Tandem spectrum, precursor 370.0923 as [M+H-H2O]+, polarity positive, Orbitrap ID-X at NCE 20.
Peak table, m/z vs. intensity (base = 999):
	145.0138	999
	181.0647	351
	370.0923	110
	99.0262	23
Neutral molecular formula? C20H21NO3S2
Interpreted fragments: 181.0647 C13H9O+; 145.0138 C6H9S2+
Suggested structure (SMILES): OC1(CNC(=O)C2c3ccccc3Oc3ccccc32)CSCCSC1
